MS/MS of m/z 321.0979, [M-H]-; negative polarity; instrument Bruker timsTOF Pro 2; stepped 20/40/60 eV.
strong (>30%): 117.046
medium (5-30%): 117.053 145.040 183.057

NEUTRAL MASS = 322.1066
CANDIDATE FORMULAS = C8H20ClFN4O6 (-1.1 ppm), C17H14N4O3 (-4.4 ppm), C10H20ClN6O2P (-6.9 ppm); 62 CHNOPSFCl formulas within 10 ppm
FORMULA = C17H14N4O3
RDBE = 13
GROUPS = amide, benzene ring, pyridine, pyrimidine
SMILES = CNC(=O)c1ccccc1NC(=O)c1cnc2ccccn2c1=O
NAME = N-[2-(methylcarbamoyl)phenyl]-4-oxo-4H-pyrido[1,2-a]pyrimidine-3-carboxamide
